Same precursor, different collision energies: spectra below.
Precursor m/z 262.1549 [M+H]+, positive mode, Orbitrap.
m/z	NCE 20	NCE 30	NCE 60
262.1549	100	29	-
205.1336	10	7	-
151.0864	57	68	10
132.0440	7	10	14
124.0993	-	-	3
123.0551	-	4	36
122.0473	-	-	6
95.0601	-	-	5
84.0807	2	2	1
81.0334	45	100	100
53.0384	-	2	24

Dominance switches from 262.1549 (C14H20N3O2+) to 81.0334 (C5H5O+) across the collision energy range.
{"formula": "C14H19N3O2", "smiles": "CCn1nc(C)c(C(=O)N(C)Cc2ccoc2)c1C"}
